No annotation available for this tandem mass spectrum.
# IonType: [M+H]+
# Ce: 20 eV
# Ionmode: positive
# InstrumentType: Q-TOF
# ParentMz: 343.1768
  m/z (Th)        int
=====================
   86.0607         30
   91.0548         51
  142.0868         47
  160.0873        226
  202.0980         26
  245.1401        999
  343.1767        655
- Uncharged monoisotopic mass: 342.1692
- Key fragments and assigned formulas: 245.1401 C13H17N4O+, 160.0873 C9H10N3+, 142.0868 C7H12NO2+, 91.0548 C7H7+
- How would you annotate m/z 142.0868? C7H12NO2+
- The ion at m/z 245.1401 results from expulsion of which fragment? C5H6O2
- Which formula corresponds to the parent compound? C18H22N4O3
- Rings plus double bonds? 10
- SMILES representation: O=C(C1CCOC1)N1CCOCC1c1ncnn1Cc1ccccc1
